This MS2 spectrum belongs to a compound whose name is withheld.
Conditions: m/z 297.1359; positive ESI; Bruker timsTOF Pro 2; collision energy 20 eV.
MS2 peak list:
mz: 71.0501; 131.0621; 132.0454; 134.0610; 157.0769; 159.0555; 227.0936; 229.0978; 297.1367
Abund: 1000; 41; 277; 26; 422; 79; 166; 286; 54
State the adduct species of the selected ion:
[M+H]+
What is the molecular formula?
C16H16N4O2
Which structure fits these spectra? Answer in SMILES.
c1ccc(C(c2nc(C3CCCO3)no2)n2cccn2)cc1
Name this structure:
3-(oxolan-2-yl)-5-[phenyl(1H-pyrazol-1-yl)methyl]-1,2,4-oxadiazole
